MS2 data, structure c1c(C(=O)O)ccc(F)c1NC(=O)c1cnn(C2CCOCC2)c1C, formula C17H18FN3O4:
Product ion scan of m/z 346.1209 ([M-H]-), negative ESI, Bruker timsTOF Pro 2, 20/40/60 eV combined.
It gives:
above 30% of base peak:
346.1211 [C17H17FN3O4-],326.1146 [C17H16N3O4-],242.0581,218.0740 [C11H9FN3O-],198.0680,110.0415 [C6H5FN-],81.0466
5-30%:
302.1315 [C16H17FN3O2-],282.1248 [C16H16N3O2-],225.1036,135.0927 [C8H11N2-],106.0414 [C5H4N3-]
